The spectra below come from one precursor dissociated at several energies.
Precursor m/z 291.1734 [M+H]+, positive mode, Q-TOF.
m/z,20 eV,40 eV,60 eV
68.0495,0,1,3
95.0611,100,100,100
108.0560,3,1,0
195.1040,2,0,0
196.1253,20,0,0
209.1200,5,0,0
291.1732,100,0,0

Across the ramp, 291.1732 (C14H20FN6+) is the base peak at the low end and 95.0611 (C5H7N2+) at the high end.
1. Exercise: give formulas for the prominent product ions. 196.1253 C10H15FN3+, 95.0611 C5H7N2+
2. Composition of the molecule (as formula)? C14H19FN6
3. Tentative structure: Cn1nccc1CN1CC(F)CC1CNc1ncccn1
